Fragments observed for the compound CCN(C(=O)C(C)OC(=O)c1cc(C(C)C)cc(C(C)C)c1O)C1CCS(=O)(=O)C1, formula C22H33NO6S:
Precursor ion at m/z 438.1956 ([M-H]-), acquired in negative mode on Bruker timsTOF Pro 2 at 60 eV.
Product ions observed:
over 30%: 177.129 [C12H17O-] | 5 to 30%: 89.025; 116.072 [C5H10NO2-]; 219.139 [C14H19O2-]; 221.119 [C13H17O3-]; 248.166 [C15H22NO2-] | up to 5%: 78.986 [CH3O2S-]; 176.120 [C12H16O-]; 203.108 [C13H15O2-]
